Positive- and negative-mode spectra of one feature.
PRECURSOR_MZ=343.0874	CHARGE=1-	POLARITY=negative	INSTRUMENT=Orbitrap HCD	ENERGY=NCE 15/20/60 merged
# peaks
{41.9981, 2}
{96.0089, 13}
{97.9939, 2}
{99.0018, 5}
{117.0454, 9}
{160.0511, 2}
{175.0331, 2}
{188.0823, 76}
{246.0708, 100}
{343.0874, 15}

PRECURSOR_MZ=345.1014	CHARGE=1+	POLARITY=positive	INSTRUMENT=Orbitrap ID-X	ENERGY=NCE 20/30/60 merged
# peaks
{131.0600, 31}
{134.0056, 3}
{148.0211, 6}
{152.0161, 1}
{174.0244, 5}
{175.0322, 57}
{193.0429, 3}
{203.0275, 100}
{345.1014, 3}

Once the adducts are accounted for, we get 344.0947 from 343.0874 as [M-H]-, 344.0941 from 345.1014 as [M+H]+.
FORMULA: C16H16N4O3S
FRAGMENTS: from the [M+H]+ precursor, 203.0275 C10H7N2OS+, 175.0322 C9H7N2S+, 174.0244 C9H6N2S+, 131.0600 C8H7N2+
SMILES: CCN(C(=O)c1cccc(Nc2nccs2)c1)C1CC(=O)NC1=O
